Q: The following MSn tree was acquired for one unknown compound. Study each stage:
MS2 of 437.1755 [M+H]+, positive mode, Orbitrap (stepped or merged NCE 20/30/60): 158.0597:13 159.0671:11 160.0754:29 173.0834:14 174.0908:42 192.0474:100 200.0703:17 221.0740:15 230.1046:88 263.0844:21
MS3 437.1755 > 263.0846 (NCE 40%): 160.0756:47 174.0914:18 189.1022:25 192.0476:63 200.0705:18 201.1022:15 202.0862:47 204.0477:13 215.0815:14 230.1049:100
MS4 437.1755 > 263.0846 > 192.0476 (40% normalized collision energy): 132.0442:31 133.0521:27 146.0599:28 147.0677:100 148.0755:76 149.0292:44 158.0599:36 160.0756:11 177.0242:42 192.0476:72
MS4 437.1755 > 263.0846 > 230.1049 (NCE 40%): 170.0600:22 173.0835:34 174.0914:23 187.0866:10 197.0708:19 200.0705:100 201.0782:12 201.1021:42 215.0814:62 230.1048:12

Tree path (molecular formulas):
C22H25N6O2S+ -(C9H10N4)-> C13H15N2O2S+ -(HS)-> C13H14N2O2+
formula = C22H24N6O2S
smiles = CCc1ccccc1-n1nnnc1SCC(=O)NCCc1c[nH]c2cc(OC)ccc12
